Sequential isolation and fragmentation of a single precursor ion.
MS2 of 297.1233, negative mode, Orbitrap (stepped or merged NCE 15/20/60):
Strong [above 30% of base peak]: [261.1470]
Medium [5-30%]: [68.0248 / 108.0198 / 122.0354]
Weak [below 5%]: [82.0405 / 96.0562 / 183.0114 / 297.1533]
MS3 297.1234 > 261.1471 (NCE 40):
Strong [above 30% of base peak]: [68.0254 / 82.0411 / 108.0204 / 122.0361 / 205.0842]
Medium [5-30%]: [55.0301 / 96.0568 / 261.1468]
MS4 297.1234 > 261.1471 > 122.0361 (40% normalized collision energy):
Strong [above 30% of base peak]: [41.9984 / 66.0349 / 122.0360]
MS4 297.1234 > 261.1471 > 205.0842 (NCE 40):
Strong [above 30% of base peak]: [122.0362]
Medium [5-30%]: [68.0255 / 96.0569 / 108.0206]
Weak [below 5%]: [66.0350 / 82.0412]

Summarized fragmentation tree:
C12H18ClN6O- -(ClH)-> C12H17N6O- -(C7H13N3)-> C5H4N3O-
C12H18ClN6O- -(ClH)-> C12H17N6O- -(C4H8)-> C8H9N6O-
Note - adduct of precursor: [M+Cl]-. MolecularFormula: C12H18N6O. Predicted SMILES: Cc1cc(NC(=O)Cn2cncn2)n(C(C)(C)C)n1. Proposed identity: N-(1-tert-butyl-3-methyl-1H-pyrazol-5-yl)-2-(1H-1,2,4-triazol-1-yl)acetamide.
